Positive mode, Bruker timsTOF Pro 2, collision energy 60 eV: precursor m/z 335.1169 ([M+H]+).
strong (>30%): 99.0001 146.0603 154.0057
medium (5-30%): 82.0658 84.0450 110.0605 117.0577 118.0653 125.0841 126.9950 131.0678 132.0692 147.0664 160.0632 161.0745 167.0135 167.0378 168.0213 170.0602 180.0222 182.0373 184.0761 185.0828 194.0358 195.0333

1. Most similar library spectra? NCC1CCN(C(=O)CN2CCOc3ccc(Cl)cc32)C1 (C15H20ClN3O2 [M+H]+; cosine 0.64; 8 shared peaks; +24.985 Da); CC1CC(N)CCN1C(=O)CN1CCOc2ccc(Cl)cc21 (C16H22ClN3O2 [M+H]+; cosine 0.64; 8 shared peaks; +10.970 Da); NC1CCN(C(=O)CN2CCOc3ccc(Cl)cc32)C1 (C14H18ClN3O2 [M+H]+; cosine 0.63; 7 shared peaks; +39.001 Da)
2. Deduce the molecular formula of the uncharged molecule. C17H19ClN2O3
3. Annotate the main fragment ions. 154.0057 C7H5ClNO+, 146.0603 C9H8NO+, 99.0001 C5H4Cl+
4. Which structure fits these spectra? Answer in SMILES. Cc1nc(C(C)C)oc1C(=O)N1CC(C)Oc2c(Cl)cccc21
